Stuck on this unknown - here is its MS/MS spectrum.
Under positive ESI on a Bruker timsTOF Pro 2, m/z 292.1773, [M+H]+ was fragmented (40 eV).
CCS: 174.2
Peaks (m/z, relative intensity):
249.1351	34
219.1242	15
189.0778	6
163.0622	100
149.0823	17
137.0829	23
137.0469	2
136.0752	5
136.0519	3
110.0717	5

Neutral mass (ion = [M+H]+): 292.1773 - 1.0073 = 291.1700 Da.
Entry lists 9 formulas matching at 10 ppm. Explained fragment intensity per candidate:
C14H21N5O2 +1.7 ppm, 100%
C11H22FN5O3 -2.2 ppm, 83%
C12H26N3O3P -4.0 ppm, 98%
C13H26ClN3O2 -4.6 ppm, 96%
C9H22ClN9 +4.7 ppm, 79%
In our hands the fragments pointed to C14H21N5O2: +1.7 ppm, RDBE 7.
How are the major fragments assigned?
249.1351 C12H17N4O2+, loss of C2H5N
219.1242 C11H15N4O+, loss of C3H7NO
163.0622 C7H7N4O+, loss of C7H15NO
149.0823 C7H9N4+, loss of C7H13NO2
137.0829 C6H9N4+, loss of C8H13NO2
Which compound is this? 5-methyl-N-[2-(piperazin-1-yl)pyrimidin-5-yl]oxolane-3-carboxamide, C14H21N5O2, SMILES C1CN(c2ncc(NC(=O)C3COC(C)C3)cn2)CCN1.
